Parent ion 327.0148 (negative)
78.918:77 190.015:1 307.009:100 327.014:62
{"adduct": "[M-H]-", "neutral_mass": "328.0223", "formula": "C13H14BrFN2O2", "smiles": "Cc1c(Br)ccc(NC(=O)CN2CCCC2=O)c1F", "instrument": "Bruker timsTOF Pro 2", "collision_energy": "stepped 20/40/60 eV", "ccs": "168.2"}
